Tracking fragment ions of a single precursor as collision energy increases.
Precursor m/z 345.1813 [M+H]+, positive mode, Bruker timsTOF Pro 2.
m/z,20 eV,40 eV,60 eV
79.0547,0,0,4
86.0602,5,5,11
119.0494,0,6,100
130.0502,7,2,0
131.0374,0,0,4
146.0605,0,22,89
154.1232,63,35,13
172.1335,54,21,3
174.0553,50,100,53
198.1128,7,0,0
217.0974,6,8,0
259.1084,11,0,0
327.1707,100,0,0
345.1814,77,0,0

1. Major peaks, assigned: 327.1707 C19H23N2O3+; 259.1084 C14H15N2O3+; 174.0553 C10H8NO2+; 172.1335 C9H18NO2+; 154.1232 C9H16NO+; 146.0605 C9H8NO+; 86.0602 C4H8NO+
2. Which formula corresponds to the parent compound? C19H24N2O4
3. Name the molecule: 2-[4-(5-methoxy-1H-indole-2-carbonyl)morpholin-3-yl]cyclopentan-1-ol
4. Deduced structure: O1CCN(C(=O)c2cc3cc(OC)ccc3[nH]2)C(C2CCCC2O)C1
